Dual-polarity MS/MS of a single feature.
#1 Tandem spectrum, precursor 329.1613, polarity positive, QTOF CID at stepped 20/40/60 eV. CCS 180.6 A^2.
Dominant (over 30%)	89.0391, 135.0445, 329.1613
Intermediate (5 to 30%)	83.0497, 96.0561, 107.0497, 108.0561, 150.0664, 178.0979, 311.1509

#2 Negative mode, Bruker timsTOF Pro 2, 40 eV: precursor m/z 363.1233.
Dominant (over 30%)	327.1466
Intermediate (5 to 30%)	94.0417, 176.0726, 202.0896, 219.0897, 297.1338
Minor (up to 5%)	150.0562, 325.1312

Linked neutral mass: 328.1540 from 329.1613 as [M+H]+, 328.1539 from 363.1233 as [M+Cl]-
Question: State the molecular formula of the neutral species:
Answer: C17H20N4O3
Question: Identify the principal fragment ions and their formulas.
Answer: from the [M+H]+ precursor, 311.1509 C17H19N4O2+, 178.0979 C9H12N3O+, 135.0445 C8H7O2+, 96.0561 C4H6N3+, 89.0391 C7H5+
Question: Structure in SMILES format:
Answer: O=C(NC1CCOCC1Nc1ccncn1)c1cccc(CO)c1
Question: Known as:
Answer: 3-(hydroxymethyl)-N-[(3S,4S)-3-[(pyrimidin-4-yl)amino]oxan-4-yl]benzamide
